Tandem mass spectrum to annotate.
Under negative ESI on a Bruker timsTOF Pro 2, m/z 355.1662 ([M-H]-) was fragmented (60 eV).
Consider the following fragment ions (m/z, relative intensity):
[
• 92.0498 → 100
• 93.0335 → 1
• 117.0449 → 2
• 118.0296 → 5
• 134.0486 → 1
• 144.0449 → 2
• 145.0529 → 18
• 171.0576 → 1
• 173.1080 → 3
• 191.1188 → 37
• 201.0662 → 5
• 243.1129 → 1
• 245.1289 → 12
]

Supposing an [M-H]- ion, M works out to 355.1662 + 1.0073 = 356.1735 Da.
60 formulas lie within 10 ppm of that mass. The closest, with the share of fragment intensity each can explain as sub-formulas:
C20H24N2O4 -0.4 ppm, 100%
C15H25ClN6O2 +2.0 ppm, 100%
C14H25N6O3P +2.5 ppm, 100%
Parsimony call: C20H24N2O4 (-0.4 ppm, RDBE 10) beats C15H25ClN6O2, which covers the fragments equally but needs more heteroatom kinds.
The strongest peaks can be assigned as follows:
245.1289 C14H17N2O2-, loss of C6H6O2
201.0662 C11H9N2O2-, loss of C9H14O2
191.1188 C11H15N2O-, loss of C9H8O3
118.0296 C7H4NO-, loss of C13H19NO3
92.0498 C6H6N-, loss of C14H17NO4
Observed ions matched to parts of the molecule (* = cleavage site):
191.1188 *Nc1ccc(C(=O)NCC(C)C)cc1
92.0498 *Nc1ccc(*)cc1
With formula C20H24N2O4, the structure that explains the spectrum is CC(C)CNC(=O)c1ccc(NC(=O)C2C3C=CC(C3)C2C(=O)O)cc1.
